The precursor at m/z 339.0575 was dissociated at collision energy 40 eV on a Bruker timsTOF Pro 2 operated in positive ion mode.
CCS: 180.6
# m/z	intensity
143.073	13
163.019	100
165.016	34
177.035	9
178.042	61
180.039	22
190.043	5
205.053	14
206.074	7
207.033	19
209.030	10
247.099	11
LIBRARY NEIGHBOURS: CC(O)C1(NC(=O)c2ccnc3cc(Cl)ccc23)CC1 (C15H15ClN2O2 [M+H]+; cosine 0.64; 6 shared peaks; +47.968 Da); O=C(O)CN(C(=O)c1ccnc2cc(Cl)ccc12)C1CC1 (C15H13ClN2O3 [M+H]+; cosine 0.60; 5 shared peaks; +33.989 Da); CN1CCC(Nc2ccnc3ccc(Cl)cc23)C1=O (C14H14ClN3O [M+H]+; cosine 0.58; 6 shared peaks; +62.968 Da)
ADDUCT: [M+H]+
NEUTRAL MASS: 338.0492
CANDIDATE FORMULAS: C15H15ClN2O3S (+3.1 ppm), C11H13F2N2O6P (+6.8 ppm), C12H11ClN6O4 (-8.3 ppm), C13H14F3O5P (-8.5 ppm); 125 CHNOPSFCl formulas within 10 ppm
FORMULA: C15H15ClN2O3S
FRAGMENTS: 247.099 C14H16ClN2+; 207.033 C10H8ClN2O+; 205.053 C11H10ClN2+
SMILES: CC1(C)C(NC(=O)c2ccnc3cc(Cl)ccc23)CS1(=O)=O
